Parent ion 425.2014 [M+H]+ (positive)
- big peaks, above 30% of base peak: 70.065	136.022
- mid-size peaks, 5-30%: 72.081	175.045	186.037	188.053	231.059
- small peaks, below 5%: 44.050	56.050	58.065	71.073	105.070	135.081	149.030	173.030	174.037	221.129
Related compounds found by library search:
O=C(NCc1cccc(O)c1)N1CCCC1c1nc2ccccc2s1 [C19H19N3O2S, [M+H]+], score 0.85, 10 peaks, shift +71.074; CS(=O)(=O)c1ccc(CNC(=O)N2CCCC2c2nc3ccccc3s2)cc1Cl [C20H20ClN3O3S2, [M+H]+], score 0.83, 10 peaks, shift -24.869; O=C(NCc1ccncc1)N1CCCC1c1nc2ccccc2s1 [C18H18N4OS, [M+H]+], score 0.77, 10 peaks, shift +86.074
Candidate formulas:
C20H35ClFO4P (-1.0 ppm), C24H34Cl2O2 (+1.3 ppm), C23H28N4O2S (+1.9 ppm), C13H29FN10OS2 (-2.4 ppm), C19H34Cl2F4O (+4.3 ppm); 65 CHNOPSFCl formulas within 5 ppm
Molecular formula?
C23H28N4O2S
Which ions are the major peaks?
231.059 C12H11N2OS+, 188.053 C11H10NS+, 136.022 C7H6NS+, 72.081 C4H10N+, 70.065 C4H8N+
Marker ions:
70.065 = pyrrolinium (proline/pyrrolidine immonium)
Proposed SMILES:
CN(C)CCOc1cccc(CNC(=O)N2CCCC2c2nc3ccccc3s2)c1
Instrument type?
Orbitrap ID-X
CE:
60% (normalized)
